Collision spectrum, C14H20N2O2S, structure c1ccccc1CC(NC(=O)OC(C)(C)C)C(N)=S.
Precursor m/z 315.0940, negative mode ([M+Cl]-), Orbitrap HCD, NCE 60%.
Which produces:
#1 41.998[0.094]
#2 113.989[0.707]
#3 116.050[0.326]
#4 135.027[0.150]
#5 144.045[0.236]
#6 171.055[1.000]
